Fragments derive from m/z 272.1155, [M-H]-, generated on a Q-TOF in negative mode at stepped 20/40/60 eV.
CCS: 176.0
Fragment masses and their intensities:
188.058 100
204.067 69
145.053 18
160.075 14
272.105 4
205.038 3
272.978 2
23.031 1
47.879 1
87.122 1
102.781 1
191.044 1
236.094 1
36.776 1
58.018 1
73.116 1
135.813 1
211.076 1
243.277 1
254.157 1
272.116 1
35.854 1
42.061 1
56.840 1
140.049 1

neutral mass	273.1226
precursor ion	C13H14N5O2-
fragments	188.058 C8H6N5O-, 145.053 C7H5N4-
formula	C13H15N5O2
rdbe	9
groups	amide, alcohol, pyridine
smiles	CC1(O)CC(NC(=O)c2ccnc(-n3cncn3)c2)C1
